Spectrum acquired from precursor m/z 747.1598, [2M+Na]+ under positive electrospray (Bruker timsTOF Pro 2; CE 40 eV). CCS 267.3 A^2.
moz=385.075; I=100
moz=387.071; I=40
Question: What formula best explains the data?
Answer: C18H19ClN2O2S
